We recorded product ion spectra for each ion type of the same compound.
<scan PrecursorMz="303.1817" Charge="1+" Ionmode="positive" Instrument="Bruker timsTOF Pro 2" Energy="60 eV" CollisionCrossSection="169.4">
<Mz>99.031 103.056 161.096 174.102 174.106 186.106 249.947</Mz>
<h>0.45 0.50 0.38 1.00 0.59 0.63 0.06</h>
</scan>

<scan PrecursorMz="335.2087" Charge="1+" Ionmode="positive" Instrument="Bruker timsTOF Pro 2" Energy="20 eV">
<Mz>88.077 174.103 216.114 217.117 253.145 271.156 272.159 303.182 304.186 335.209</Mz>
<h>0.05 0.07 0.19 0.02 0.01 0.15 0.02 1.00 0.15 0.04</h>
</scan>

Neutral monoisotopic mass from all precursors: 334.2006 from 303.1817 as [M+H-CH3OH]+, 334.2014 from 335.2087 as [M+H]+.
Question: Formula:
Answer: C17H26N4O3
Question: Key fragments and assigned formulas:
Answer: from the [M+H]+ precursor, 303.182 C16H23N4O2+; 271.156 C15H19N4O+; 216.114 C12H14N3O+; 174.103 C10H12N3+; 88.077 C4H10NO+
Question: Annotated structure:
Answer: COC(OC)C(C)NC(=O)CCc1c(C)nc2cc(C)nn2c1C
